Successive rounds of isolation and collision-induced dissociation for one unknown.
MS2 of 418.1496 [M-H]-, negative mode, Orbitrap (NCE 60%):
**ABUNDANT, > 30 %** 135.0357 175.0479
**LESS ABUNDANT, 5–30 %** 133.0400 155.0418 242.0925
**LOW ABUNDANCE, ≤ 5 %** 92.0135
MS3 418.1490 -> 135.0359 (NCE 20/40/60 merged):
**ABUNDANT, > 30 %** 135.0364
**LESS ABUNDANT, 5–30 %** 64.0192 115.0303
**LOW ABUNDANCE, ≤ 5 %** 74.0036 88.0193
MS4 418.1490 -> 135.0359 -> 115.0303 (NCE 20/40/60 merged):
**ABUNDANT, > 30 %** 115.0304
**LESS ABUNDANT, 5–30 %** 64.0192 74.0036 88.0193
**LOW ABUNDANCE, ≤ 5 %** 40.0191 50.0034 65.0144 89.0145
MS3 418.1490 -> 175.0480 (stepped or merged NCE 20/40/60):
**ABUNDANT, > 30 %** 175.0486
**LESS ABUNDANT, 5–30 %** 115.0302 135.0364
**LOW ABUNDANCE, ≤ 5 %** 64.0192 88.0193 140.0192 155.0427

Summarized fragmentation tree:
C20H19F3N5O2- -(C13H15F2N3O2)-> C7H4FN2- -(FH)-> C7H3N2-
C20H19F3N5O2- -(C13H13N3O2)-> C7H6F3N2-
FORMULA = C20H20F3N5O2
SMILES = C1CCC(N(C)c2ncccc2C(F)(F)F)CN1C(=O)c1cc(-c2ccco2)[nH]n1
